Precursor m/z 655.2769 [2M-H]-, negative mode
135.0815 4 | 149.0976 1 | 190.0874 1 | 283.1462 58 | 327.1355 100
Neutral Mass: 328.1423
Formula: C18H20N2O4
Precursor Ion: C36H39N4O8-
Fragments: 327.1355 C18H19N2O4-; 283.1462 C17H19N2O2-; 135.0815 C9H11O-
Rdbe: 10
Groups: carboxylic acid, amide, methoxy, benzene ring, pyridine
Smiles: COc1cccc(C(C)(C)CNC(=O)c2cccc(C(=O)O)n2)c1
Name: 6-{[2-(3-methoxyphenyl)-2-methylpropyl]carbamoyl}pyridine-2-carboxylic acid
Instrument: Bruker timsTOF Pro 2
Collision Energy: stepped 20/40/60 eV
Ccs: 253.7
